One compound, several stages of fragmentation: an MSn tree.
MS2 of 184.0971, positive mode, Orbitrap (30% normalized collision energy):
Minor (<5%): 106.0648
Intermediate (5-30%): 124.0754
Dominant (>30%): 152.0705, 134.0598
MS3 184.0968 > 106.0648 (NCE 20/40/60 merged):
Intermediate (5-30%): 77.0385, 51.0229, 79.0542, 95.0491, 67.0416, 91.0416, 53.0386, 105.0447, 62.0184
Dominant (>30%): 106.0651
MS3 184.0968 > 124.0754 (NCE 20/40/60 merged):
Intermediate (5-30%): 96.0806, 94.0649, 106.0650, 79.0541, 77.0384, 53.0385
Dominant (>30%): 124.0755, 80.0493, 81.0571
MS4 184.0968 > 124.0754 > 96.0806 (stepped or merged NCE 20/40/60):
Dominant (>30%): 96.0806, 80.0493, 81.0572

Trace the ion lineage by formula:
C9H14NO3+ -(C2H6O3)-> C7H8N+
C9H14NO3+ -(C2H4O2)-> C7H10NO+ -(CO)-> C6H10N+
Which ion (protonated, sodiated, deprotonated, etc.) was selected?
[M+H]+
Composition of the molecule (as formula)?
C9H13NO3
Compound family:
Pyridines and derivatives
Compound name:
Ginkgotoxin
Q: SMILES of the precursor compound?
COCc1c(CO)cnc(C)c1O
